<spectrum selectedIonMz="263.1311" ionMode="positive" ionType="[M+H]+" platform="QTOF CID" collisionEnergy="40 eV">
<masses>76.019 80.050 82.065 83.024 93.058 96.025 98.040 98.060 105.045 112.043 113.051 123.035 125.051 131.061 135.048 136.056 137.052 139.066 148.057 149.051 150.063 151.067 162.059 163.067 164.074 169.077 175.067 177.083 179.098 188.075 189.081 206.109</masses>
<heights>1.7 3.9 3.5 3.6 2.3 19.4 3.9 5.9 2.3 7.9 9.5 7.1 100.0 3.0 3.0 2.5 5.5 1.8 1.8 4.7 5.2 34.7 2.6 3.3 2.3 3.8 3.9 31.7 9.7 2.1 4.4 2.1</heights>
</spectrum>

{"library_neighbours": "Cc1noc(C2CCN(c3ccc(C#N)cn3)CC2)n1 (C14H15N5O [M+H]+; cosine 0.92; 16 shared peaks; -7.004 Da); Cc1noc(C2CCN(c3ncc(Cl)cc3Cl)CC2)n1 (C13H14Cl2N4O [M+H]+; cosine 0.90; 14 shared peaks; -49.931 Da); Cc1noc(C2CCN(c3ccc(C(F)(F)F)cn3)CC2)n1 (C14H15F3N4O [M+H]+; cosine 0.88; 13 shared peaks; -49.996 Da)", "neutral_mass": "262.1230", "candidate_formulas": "C15H19ClN2 (+0.6 ppm), C13H15FN4O (+3.2 ppm), C12H20ClFN2O (-3.8 ppm), C7H17F3N4O3 (-5.5 ppm), C16H14N4 (+7.5 ppm); 15 CHNOPSFCl formulas within 10 ppm", "formula": "C13H15FN4O", "fragments": "177.083 C10H10FN2+, 151.067 C8H8FN2+, 125.051 C6H6FN2+", "smiles": "c1(C2CCN(c3ncccc3F)CC2)nc(C)no1", "name": "3-fluoro-2-[4-(3-methyl-1,2,4-oxadiazol-5-yl)piperidin-1-yl]pyridine"}
